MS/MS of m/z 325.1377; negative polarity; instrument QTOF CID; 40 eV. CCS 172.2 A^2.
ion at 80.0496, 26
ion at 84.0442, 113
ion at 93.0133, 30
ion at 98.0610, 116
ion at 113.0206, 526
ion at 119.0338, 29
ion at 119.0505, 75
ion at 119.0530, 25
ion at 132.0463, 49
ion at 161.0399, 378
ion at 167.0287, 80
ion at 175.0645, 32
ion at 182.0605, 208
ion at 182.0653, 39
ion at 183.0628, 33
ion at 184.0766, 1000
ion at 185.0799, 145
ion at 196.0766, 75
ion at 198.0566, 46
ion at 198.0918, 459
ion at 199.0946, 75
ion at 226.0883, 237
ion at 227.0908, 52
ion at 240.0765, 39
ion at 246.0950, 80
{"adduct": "[M-H]-", "candidate_formulas": "C9H20F2N8OS (+0.3 ppm), C16H20F2N2O3 (+2.4 ppm), C11H18F4N6O (-8.7 ppm); 43 CHNOPSFCl formulas within 10 ppm", "formula": "C16H20F2N2O3", "smiles": "NC(=O)CC1(O)CCCN(C(=O)CCc2cccc(F)c2F)C1"}
